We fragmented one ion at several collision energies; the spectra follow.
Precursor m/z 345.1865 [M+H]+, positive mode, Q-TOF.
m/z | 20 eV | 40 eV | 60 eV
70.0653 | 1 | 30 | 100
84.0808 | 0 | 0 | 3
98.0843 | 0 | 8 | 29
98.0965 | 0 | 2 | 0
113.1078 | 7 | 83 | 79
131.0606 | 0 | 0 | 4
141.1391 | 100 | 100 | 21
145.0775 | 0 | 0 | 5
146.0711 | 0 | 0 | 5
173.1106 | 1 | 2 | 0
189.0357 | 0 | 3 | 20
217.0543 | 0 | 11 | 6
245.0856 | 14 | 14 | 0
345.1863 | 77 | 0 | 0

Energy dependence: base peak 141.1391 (C8H17N2+) at low CE -> 70.0653 (C4H8N+) at high CE.
Fragments	245.0856 C12H13N4S+, 217.0543 C10H9N4S+, 141.1391 C8H17N2+, 113.1078 C6H13N2+, 98.0843 C5H10N2+, 70.0653 C4H8N+
Formula	C17H24N6S
Smiles	CN1CCN(CCCSc2nnc3n(C)c4ccccc4n23)CC1
